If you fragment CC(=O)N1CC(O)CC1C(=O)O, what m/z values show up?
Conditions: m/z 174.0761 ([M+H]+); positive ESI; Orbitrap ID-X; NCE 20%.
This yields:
# over 30%
86.0597 [C4H8NO+], 128.0704 [C6H10NO2+], 132.0653 [C5H10NO3+]
# 5 to 30%
68.0492 [C4H6N+], 174.0761 [C7H12NO4+]
# up to 5%
43.0177 [C2H3O+], 114.0548 [C5H8NO2+], 156.0654 [C7H10NO3+]
